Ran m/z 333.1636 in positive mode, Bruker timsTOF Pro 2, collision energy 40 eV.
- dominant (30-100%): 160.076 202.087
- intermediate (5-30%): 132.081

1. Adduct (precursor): [M+H]+
2. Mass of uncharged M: 332.1558
3. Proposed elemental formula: C18H24N2O2S
4. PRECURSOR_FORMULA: C18H25N2O2S+
5. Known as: 1-[6-(2,3-dimethylthiomorpholine-4-carbonyl)-1,2,3,4-tetrahydroquinolin-1-yl]ethan-1-one
6. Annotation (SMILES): CC(=O)N1CCCc2cc(C(=O)N3CCSC(C)C3C)ccc21
